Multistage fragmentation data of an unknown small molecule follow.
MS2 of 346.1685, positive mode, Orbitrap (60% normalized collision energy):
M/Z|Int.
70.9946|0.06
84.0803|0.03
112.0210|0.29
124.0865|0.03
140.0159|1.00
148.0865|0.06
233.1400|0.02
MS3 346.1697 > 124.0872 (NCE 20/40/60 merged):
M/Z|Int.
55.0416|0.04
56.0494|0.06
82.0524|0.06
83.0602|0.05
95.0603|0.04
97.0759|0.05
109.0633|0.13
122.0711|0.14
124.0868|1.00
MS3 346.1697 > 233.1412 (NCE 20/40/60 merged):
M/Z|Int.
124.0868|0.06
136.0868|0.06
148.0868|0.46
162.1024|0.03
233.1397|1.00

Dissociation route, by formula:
C17H24N5OS+ -(C11H14N2OS)-> C6H10N3+
C17H24N5OS+ -(C5H7NS)-> C12H17N4O+
Adduct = [M+H]+
Formula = C17H23N5OS
Smiles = c1(C(=O)N2CCCC(N(C)c3ncc(C)cn3)C2)sc(C)nc1C
